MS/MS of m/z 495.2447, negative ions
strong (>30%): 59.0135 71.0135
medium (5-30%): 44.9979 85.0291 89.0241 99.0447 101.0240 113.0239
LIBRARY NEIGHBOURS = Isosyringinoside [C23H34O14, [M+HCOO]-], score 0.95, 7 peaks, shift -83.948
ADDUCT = [M+HCOO]-
FORMULA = C21H38O10
FRAGMENTS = 101.0240 C4H5O3-, 89.0241 C3H5O3-, 71.0135 C3H3O2-, 59.0135 C2H3O2-, 44.9979 CHO2-
NP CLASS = Terpenoids > Sesquiterpenoids > Eudesmane sesquiterpenoids
SMILES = CC1(O)CCC(O)C2(CO)CCC(C(C)(C)O)C(OC3OC(CO)C(O)C(O)C3O)C12
NAME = Dictamnoside D
REPORTED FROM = Dictamnus dasycarpus
INSTRUMENT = Orbitrap ID-X
COLLISION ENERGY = NCE 60
